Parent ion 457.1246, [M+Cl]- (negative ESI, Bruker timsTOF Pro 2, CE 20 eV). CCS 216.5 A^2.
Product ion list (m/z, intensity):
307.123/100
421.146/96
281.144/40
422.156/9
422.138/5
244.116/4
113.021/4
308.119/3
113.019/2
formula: C18H26N6O2S2
smiles: Cc1cnc(NC(=O)NCC2CCCC(CNC(=O)Nc3ncc(C)s3)C2)s1
